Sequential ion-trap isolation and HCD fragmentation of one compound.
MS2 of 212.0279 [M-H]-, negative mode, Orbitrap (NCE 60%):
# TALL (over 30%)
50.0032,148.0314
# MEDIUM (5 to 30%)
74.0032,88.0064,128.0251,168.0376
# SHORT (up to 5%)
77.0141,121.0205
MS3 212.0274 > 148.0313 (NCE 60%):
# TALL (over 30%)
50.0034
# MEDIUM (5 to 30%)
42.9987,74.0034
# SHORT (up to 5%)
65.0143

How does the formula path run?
C8H4F2N3O2- -(CHFO2)-> C7H3FN3-
1. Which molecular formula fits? C8H5F2N3O2
2. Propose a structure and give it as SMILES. O=C(O)c1c(C(F)F)nc2cnccn12
3. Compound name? 2-(difluoromethyl)imidazo[1,2-a]pyrazine-3-carboxylic acid
